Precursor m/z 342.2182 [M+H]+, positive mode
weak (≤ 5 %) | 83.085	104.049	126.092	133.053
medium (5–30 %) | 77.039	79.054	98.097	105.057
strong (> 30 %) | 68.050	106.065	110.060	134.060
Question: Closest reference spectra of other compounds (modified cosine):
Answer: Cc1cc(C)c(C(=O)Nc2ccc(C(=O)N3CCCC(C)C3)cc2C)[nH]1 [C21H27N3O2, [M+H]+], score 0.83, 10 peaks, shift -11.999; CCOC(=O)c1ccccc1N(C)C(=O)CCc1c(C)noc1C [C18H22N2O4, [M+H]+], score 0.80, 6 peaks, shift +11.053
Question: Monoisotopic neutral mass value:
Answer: 341.2103
Question: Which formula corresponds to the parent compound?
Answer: C20H27N3O2
Question: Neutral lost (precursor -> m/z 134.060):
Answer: C12H20N2O
Question: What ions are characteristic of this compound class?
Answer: 77.039 = phenyl
Question: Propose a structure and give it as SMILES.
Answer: Cc1cc(C(=O)N2CCCCC2C)ccc1NCc1c(C)noc1C
Question: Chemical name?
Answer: N-[(3,5-dimethyl-1,2-oxazol-4-yl)methyl]-2-methyl-4-(2-methylpiperidine-1-carbonyl)aniline
Question: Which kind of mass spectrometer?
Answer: Bruker timsTOF Pro 2
Question: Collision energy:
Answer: 60 eV
Question: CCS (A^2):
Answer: 193.5
